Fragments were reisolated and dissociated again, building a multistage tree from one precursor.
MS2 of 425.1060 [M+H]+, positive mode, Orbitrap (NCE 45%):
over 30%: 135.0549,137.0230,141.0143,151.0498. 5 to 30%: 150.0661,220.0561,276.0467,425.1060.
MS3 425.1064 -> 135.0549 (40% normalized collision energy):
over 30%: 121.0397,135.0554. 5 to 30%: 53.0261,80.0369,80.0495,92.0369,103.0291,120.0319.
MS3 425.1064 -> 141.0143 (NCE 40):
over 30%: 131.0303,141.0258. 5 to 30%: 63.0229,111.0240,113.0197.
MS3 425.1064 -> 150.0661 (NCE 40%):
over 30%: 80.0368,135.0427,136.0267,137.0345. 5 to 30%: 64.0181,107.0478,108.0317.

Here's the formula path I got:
C21H15F2N4O4+ -(C14H8F2N2O3)-> C7H7N2O+
C21H15F2N4O4+ -(C14H12N4O3)-> C7H3F2O+
C21H15F2N4O4+ -(C14H7F2NO3)-> C7H8N3O+
Elemental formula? C21H14F2N4O4
Candidate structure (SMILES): Oc1cc(NC(=O)c2cc(F)cc(F)c2)ccc1-c1nc(-c2ccc(OC)nc2)no1
